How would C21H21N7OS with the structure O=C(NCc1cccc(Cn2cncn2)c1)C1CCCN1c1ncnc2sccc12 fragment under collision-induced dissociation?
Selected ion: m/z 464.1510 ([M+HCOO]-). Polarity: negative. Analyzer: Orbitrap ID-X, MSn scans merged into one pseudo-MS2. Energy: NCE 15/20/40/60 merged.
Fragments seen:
{"data": [[41.998, 3.9, "CNO-"], [44.998, 19.5], [57.976, 2.7], [67.030, 2.1, "C3H3N2-"], [68.025, 30.7, "C2H2N3-"], [107.991, 4.0], [135.002, 39.4, "C6H3N2S-"], [144.046, 4.1, "C9H6NO-"], [149.018, 19.5, "C7H5N2S-"], [150.013, 10.9, "C6H4N3S-"], [176.029, 33.8, "C8H6N3S-"], [202.008, 11.4, "C9H4N3OS-"], [202.044, 4.8, "C10H8N3S-"], [204.060, 50.2, "C10H10N3S-"], [213.078, 3.2, "C11H9N4O-"], [230.039, 6.3, "C11H8N3OS-"], [232.055, 4.8, "C11H10N3OS-"], [418.146, 100.0, "C21H20N7OS-"]]}
